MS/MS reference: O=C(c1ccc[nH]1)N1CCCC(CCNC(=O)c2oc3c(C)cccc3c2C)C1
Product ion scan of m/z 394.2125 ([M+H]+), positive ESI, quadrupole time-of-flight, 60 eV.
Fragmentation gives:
91.0551:4 94.0293:4 112.1127:18 115.0550:11 117.0705:12 145.0658:2 155.1190:2 173.0605:100
